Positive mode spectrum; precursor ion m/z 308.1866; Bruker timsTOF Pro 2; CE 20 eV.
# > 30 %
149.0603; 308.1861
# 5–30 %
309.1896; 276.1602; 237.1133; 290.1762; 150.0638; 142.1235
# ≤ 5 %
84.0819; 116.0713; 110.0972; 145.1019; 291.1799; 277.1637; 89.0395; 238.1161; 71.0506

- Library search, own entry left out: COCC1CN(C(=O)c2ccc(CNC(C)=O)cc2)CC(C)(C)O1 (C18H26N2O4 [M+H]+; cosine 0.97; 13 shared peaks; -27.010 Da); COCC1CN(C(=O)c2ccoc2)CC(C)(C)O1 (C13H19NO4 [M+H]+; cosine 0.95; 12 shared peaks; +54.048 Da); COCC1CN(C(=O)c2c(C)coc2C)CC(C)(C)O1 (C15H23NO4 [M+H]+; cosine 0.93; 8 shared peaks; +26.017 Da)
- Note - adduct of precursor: [M+H]+
- What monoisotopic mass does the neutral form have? 307.1784
- Neutral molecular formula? C17H25NO4
- Fragment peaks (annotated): 290.1762 C17H24NO3+, 276.1602 C16H22NO3+, 237.1133 C13H17O4+, 149.0603 C9H9O2+, 142.1235 C8H16NO+
- So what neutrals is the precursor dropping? H2O (water) to 290.1762, CH4O (methanol) to 276.1602
- SMILES: COCc1ccc(C(=O)N2CC(COC)OC(C)(C)C2)cc1
